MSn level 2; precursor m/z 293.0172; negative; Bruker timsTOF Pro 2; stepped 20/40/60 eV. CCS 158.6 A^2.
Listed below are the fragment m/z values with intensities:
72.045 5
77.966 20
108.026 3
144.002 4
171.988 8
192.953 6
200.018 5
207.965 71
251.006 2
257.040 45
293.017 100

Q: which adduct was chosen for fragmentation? [M-H]-. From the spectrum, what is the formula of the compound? C10H12ClFN2O3S. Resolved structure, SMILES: CNC(=O)CCNS(=O)(=O)c1ccc(F)cc1Cl.
